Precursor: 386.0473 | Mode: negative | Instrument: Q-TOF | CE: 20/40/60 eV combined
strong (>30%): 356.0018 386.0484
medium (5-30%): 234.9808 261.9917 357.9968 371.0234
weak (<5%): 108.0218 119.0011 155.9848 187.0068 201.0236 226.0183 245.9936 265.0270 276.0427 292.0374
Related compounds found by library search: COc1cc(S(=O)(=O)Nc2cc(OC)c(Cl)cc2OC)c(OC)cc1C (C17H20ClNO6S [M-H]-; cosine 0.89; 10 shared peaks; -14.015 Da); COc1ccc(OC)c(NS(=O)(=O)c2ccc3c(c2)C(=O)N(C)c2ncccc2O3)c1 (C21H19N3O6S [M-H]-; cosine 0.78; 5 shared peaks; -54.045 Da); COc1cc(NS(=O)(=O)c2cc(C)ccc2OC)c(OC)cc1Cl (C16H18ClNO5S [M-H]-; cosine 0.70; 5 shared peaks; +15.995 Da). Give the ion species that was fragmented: [M-H]-. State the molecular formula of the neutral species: C16H18ClNO6S. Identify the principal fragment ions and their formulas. 371.0234 C15H14ClNO6S-, 356.0018 C14H11ClNO6S-. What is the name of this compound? N-(4-chloro-2,5-dimethoxyphenyl)-2,5-dimethoxybenzene-1-sulfonamide. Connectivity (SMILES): c1c(NS(=O)(=O)c2cc(OC)ccc2OC)c(OC)cc(Cl)c1OC.
